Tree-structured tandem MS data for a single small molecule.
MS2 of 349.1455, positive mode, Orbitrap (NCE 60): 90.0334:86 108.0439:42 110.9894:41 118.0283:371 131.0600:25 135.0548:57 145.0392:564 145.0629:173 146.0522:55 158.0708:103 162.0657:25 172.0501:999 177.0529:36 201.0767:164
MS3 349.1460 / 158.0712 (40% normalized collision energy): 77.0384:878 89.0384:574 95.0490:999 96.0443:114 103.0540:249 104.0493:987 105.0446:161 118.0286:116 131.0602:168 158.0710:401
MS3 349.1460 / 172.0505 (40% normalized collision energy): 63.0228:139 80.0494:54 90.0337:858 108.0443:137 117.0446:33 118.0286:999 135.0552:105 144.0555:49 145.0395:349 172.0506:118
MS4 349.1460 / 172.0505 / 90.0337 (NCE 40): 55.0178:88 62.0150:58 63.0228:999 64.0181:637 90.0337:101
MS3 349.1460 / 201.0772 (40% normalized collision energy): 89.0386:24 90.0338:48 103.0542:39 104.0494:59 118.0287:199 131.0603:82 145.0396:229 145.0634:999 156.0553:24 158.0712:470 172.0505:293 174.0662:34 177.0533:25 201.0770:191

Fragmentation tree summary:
C20H18FN4O+, minus C11H12FN gives C9H6N3O+, minus C3H2N2O gives C6H4N+
C20H18FN4O+, minus C10H9F gives C10H9N4O+
{"adduct": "[M+H]+", "formula": "C20H17FN4O", "smiles": "O=C(c1ccc(-n2cncn2)cc1)N1CC=C(c2ccc(F)cc2)CC1"}
